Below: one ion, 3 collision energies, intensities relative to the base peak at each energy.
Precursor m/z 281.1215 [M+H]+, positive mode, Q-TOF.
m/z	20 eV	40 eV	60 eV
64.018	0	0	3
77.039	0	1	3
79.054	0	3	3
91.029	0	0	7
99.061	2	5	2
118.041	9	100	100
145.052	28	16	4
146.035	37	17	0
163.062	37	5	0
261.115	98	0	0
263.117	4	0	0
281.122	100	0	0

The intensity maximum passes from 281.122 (C13H15F2N4O+) at low energy to 118.041 (C6H4N3+) at high energy.
1. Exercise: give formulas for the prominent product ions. 261.115 C13H14FN4O+, 163.062 C7H7N4O+, 146.035 C7H4N3O+, 118.041 C6H4N3+
2. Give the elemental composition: C13H14F2N4O
3. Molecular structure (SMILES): O=C(NC1CCC(F)(F)CC1)c1ccc2nc[nH]c2n1
